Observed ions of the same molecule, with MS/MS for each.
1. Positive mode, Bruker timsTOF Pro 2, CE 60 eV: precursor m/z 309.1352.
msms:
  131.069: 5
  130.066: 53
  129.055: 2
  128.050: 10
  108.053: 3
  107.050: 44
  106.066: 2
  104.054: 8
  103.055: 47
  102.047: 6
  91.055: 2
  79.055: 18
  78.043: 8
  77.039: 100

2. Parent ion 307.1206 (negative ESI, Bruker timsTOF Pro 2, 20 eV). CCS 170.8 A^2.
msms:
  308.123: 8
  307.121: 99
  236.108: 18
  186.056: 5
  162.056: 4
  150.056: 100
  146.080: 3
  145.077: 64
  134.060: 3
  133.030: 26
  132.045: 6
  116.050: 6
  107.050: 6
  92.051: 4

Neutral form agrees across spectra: 308.1279 from 309.1352 as [M+H]+; 308.1279 from 307.1206 as [M-H]-.
1. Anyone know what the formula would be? C17H16N4O2
2. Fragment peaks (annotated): from the [M-H]- precursor, 150.056 C8H8NO2-; 133.030 C8H5O2-; 132.045 C8H6NO-; 116.050 C8H6N-; 107.050 C7H7O-
3. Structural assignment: O=C(Cc1ccccc1O)NCc1cn(-c2ccccc2)nn1
4. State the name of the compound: 2-(2-hydroxyphenyl)-N-[(1-phenyl-1H-1,2,3-triazol-4-yl)methyl]acetamide
